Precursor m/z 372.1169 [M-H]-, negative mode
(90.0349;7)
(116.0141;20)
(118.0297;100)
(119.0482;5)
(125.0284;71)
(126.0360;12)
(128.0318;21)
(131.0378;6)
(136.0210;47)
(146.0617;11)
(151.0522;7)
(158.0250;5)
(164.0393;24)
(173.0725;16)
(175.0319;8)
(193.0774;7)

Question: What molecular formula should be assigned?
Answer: C19H17F2N3O3
Question: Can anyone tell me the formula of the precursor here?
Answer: C19H16F2N3O3-
Question: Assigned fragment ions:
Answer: 175.0319 C9H4FN2O-; 173.0725 C10H9N2O-; 164.0393 C8H5FN2O-; 131.0378 C8H5NO-; 128.0318 C6H4F2N-; 118.0297 C7H4NO-; 116.0141 C7H2NO-; 90.0349 C6H4N-
Question: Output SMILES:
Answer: CCN(CC(=O)Nc1c(F)cccc1F)C(=O)Cc1noc2ccccc12
Question: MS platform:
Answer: Bruker timsTOF Pro 2
Question: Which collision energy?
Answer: 60 eV
Question: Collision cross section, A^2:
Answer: 184.4
